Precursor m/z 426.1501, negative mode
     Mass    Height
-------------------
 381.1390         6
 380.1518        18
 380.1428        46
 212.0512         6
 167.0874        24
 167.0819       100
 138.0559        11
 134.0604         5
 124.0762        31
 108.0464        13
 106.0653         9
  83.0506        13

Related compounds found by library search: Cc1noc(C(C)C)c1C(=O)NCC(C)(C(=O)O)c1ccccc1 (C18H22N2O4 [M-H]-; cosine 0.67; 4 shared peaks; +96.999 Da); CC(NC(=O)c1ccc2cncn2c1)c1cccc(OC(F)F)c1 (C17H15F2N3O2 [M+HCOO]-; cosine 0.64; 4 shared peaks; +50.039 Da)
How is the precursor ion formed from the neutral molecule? [M+HCOO]-
Exact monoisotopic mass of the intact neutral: 381.1511
Assigned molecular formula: C21H23N3O2S
Annotate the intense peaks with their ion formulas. 380.1428 C21H22N3O2S-; 167.0819 C8H11N2O2-; 124.0762 C7H10NO-
What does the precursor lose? CH2O2 (formic acid from the adduct) to 380.1428
Connectivity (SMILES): Cc1onc(C)c1CCC(=O)NC1CCCc2nc(-c3ccccc3)sc21
Instrument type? Bruker timsTOF Pro 2
CE: 40 eV
Collision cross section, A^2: 204.5
